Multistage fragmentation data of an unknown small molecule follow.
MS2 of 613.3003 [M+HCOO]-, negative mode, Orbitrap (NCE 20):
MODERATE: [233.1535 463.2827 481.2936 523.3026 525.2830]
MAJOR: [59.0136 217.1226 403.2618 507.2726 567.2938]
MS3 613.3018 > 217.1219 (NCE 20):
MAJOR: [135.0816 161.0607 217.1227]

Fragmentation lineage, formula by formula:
C34H45O10- -(C20H28O8)-> C14H17O2-
MolecularFormula: C33H44O8
Class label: Steroids and steroid derivatives / Steroid esters
Give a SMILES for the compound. CC(=O)OC1CC2(C)C(CCC3C4(C)C=CC(=O)C(C)C4C(OC(C)=O)C(=O)C32C)C1=C(CCC=C(C)C)C(=O)O
Substance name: helvolic acid
Reported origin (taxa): Aspergillus fumigatus, Aspergillus terreus, Aspergillus sydowii and others
